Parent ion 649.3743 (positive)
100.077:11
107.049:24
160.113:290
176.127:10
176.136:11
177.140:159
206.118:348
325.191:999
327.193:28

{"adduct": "[2M+H]+", "formula": "C20H24N2O2", "smiles": "CC1CN(C)c2ccccc2CN1C(=O)CCc1ccc(O)cc1", "name": "1-(1,3-dimethyl-2,3,4,5-tetrahydro-1H-1,4-benzodiazepin-4-yl)-3-(4-hydroxyphenyl)propan-1-one", "instrument": "Bruker timsTOF Pro 2", "collision_energy": "stepped 20/40/60 eV", "ccs": "250.4"}
